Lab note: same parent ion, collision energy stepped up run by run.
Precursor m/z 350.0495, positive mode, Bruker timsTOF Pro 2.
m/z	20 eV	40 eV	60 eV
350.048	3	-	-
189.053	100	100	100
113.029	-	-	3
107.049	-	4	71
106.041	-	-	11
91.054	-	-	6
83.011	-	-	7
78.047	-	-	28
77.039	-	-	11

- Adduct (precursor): [M+H]+
- Elemental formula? C14H14F3NO2S2
- Deduced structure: c1(CS(=O)Cc2csc(C)n2)ccc(OCC(F)(F)F)cc1
